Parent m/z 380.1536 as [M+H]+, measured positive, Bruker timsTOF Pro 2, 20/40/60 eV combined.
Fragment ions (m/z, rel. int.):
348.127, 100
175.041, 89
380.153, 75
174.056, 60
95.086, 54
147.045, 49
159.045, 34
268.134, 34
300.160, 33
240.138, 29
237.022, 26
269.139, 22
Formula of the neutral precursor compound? C19H25NO5S. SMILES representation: COC1CCCCCC1NC(=O)c1oc2ccccc2c1CS(C)(=O)=O.
